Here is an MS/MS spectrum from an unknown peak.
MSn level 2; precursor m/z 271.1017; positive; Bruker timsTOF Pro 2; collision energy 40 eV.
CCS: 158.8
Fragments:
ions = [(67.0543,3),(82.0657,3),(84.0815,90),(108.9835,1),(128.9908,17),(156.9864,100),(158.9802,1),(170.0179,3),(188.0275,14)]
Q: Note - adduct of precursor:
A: [M+H]+
Q: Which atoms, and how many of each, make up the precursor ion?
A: C13H17ClFN2O+
Q: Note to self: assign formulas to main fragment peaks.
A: 188.0275 C8H8ClFNO+, 170.0179 C8H6ClFN+, 156.9864 C7H3ClFO+, 128.9908 C6H3ClF+, 84.0815 C5H10N+, 82.0657 C5H8N+, 67.0543 C5H7+
Q: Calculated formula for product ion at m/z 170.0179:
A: C8H6ClFN+
Q: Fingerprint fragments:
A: 84.0815 = tetrahydropyridinium (piperidine type)
Q: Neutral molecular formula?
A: C13H16ClFN2O
Q: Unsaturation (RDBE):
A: 6
Q: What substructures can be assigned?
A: amide; secondary amine; benzene ring; piperidine; aryl fluoride; aryl chloride
Q: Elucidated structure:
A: CN(C(=O)c1cccc(F)c1Cl)C1CCNCC1
